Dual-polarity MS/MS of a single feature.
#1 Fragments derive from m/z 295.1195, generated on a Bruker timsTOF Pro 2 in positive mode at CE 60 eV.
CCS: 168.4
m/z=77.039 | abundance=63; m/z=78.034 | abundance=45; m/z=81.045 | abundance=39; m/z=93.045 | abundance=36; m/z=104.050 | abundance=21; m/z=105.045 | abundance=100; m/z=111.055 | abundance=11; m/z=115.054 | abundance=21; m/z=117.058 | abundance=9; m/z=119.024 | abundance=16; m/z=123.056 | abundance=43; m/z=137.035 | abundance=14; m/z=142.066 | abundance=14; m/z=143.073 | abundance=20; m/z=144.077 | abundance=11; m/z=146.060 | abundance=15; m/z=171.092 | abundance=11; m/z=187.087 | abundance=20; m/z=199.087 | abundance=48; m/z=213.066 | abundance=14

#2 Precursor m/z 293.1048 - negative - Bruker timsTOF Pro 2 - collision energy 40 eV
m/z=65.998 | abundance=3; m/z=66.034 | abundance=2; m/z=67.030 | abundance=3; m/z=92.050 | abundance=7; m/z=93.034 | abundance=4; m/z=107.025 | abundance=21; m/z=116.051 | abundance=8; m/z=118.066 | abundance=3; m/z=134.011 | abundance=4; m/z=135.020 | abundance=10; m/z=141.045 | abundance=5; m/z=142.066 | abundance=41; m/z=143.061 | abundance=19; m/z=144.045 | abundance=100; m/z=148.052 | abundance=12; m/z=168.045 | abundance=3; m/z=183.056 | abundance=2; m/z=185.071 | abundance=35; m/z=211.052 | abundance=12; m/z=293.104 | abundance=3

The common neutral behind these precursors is 294.1122 from 295.1195 as [M+H]+, 294.1121 from 293.1048 as [M-H]-.
1. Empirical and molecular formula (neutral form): C16H14N4O2
2. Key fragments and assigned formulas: from the [M+H]+ precursor, 199.087 C12H11N2O+; 123.056 C6H7N2O+; 105.045 C6H5N2+; 78.034 C5H4N+; 77.039 C6H5+
3. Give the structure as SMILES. O=C(Cn1cccn1)Nc1ccnc(Oc2ccccc2)c1
4. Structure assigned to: N-(2-phenoxypyridin-4-yl)-2-(1H-pyrazol-1-yl)acetamide
